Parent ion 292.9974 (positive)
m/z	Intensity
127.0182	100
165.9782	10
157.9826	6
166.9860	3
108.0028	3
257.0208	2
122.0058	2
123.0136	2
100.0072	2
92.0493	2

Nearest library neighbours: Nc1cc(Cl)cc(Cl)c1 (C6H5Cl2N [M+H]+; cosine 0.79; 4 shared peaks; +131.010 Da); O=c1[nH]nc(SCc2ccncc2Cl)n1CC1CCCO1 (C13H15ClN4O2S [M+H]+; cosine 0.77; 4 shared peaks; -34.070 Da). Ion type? [M+H]+. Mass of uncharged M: 291.9896. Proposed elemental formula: C13H9ClN2S2. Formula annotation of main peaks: 165.9782 C7H4NS2+; 157.9826 C6H5ClNS+; 127.0182 C6H6ClN+. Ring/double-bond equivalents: 10. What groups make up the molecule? aniline nitrogen; benzene ring; thiazole; aryl chloride. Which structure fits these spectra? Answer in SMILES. n1c(Sc2ccc(N)cc2Cl)sc2ccccc12. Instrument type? Orbitrap ID-X. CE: NCE 60%.
